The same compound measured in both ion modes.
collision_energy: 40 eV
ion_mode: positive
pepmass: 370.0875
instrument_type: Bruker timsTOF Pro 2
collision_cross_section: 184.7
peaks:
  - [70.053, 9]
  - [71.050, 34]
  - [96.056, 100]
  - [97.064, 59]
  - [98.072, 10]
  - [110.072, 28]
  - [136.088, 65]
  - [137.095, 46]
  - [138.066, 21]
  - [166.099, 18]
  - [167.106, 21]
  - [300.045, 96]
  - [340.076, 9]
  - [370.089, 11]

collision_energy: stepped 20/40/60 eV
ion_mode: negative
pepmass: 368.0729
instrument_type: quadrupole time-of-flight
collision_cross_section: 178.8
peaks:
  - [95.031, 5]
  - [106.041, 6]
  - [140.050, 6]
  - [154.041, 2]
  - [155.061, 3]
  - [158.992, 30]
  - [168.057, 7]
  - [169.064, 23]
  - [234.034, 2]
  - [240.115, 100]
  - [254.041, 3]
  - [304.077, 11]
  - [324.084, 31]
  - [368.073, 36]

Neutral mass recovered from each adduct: 369.0802 from 370.0875 as [M+H]+; 369.0802 from 368.0729 as [M-H]-.
1. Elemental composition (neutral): C15H16FN3O5S
2. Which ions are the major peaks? from the [M-H]- precursor, 324.084 C14H15FN3O3S-; 254.041 C10H9FN3O2S-; 158.992 C6H4FO2S-; 106.041 C5H4N3-; 95.031 C6H4F-
3. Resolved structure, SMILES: Cc1c(NS(=O)(=O)c2ccc(C(=O)O)cc2F)cnn1C1CCOC1
